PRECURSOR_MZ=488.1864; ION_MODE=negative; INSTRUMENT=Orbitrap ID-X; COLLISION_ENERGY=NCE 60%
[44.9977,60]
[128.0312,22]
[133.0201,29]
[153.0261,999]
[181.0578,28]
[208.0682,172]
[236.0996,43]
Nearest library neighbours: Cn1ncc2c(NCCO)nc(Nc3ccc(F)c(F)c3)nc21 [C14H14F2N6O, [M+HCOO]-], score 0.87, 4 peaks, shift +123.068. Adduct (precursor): [M+HCOO]-. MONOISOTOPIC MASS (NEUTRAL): 443.1881. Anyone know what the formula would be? C21H23F2N7O2. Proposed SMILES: CCOc1ccccc1NC(=O)N1CCN(Cc2nnnn2-c2ccc(F)c(F)c2)CC1.
